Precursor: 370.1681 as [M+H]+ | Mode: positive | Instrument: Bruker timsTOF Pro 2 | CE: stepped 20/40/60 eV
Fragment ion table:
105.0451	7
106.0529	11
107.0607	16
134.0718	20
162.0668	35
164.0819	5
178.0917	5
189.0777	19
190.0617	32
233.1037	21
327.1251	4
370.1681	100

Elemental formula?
C19H20FN5O2
Functional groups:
amide, aniline nitrogen, benzene ring, pyridine, piperazine, pyrazole, aryl fluoride
What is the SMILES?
n1c(C)cc(C(=O)N2CCN(c3ccc(F)cc3)CC2)c2c(=O)[nH]n(C)c12
